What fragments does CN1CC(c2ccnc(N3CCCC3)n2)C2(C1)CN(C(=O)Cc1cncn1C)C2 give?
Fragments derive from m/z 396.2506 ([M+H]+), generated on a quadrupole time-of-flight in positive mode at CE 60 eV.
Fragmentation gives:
Less abundant, 5-30%: m/z 131.061 [C8H7N2+], 214.135 [C13H16N3+], 172.088 [C10H10N3+], 185.095, 257.140 [C14H17N4O+], 95.062 [C5H7N2+], 123.056 [C6H7N2O+], 187.111, 186.102 [C11H12N3+], 158.072 [C9H8N3+], 202.134 [C12H16N3+], 145.076 [C9H9N2+], 199.111, 184.087 [C11H10N3+]
Abundant, above 30% of base peak: m/z 200.119 [C12H14N3+], 243.125 [C13H15N4O+]
Ion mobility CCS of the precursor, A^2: 191.2
